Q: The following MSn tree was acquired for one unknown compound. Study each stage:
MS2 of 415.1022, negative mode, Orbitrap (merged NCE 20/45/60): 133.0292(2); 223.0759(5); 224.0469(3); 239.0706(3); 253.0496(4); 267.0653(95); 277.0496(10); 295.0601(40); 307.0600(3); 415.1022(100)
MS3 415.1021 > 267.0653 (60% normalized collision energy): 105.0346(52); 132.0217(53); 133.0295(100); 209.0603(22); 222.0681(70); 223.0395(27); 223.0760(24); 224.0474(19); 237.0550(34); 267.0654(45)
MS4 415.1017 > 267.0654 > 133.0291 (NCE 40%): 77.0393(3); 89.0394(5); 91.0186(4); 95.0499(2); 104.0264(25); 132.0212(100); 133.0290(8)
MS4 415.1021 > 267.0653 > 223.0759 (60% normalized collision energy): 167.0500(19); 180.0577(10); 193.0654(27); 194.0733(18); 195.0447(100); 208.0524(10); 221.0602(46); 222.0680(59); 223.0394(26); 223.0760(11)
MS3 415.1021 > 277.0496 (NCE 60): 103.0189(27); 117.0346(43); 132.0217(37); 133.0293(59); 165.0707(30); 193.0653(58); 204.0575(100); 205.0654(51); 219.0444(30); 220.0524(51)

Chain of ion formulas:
C21H19O9- -(C5H8O5)-> C16H11O4- -(C8H6O2)-> C8H5O2-
C21H19O9- -(C5H8O5)-> C16H11O4- -(CO2)-> C15H11O2-
C21H19O9- -(C4H10O5)-> C17H9O4-
Note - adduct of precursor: [M-H]-
Deduce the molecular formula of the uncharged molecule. C21H20O9
Compound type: Isoflavonoid C-glycosides
Natural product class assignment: Shikimates and Phenylpropanoids / Isoflavonoids
Proper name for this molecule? Puerarin
SMILES: O=c1c(-c2ccc(O)cc2)coc2c(C3OC(CO)C(O)C(O)C3O)c(O)ccc12
Producer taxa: Pueraria montana, Pueraria tuberosa, Pueraria edulis, Pueraria calycina
